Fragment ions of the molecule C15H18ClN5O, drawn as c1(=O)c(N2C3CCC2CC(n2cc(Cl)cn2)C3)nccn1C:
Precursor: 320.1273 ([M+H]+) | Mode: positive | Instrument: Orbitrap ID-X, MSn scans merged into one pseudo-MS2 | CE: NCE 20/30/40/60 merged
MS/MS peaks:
51.0229 ... 17% C4H3+, 67.0542 ... 26% C5H7+, 75.0228 ... 7%, 77.0385 ... 12% C6H5+, 79.0541 ... 39% C6H7+, 91.0542 ... 11% C7H7+, 93.0698 ... 14% C7H9+, 95.0491 ... 18%, 107.0489 ... 67%, 126.0661 ... 30% C5H8N3O+, 138.0662 ... 6% C6H8N3O+, 150.0662 ... 14% C7H8N3O+, 169.0415 ... 20%, 176.0819 ... 12% C9H10N3O+, 218.1289 ... 100% C12H16N3O+, 320.1274 ... 36% C15H19ClN5O+
